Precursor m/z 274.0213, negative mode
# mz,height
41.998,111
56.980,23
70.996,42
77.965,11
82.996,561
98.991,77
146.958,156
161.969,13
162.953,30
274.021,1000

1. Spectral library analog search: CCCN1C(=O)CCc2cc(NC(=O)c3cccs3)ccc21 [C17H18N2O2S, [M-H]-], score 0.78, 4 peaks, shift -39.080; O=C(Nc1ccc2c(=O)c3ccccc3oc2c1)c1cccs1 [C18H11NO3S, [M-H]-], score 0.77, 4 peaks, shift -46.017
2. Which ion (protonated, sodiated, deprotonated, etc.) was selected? [M-H]-
3. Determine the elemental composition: C10H13NO4S2
4. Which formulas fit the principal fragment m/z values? 146.958 C4H3O2S2-; 82.996 C4H3S-; 41.998 CNO-
5. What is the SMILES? CC1(C(=O)NS(=O)(=O)c2cccs2)CCOC1
6. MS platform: Orbitrap ID-X, MSn scans merged into one pseudo-MS2
7. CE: stepped or merged NCE 20/40/45/60
